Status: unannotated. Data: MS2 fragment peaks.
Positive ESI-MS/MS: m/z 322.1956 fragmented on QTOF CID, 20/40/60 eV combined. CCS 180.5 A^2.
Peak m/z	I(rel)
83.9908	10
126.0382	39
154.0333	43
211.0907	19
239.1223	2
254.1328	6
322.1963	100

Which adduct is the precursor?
[M+H]+
Neutral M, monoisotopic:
321.1875
The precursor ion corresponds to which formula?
C17H28N3OS+
Write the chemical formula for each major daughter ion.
254.1328 C12H20N3OS+; 211.0907 C10H15N2OS+; 154.0333 C7H8NOS+; 126.0382 C6H8NS+; 83.9908 C3H2NS+
Peak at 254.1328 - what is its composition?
C12H20N3OS+
To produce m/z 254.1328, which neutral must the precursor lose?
C5H8
Neutral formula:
C17H27N3OS
Anyone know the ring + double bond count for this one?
6
Key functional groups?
amide, tertiary amine, thiazole
Tentative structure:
CC(C)c1ncc(C(=O)N2CCCN(C3CCCC3)CC2)s1
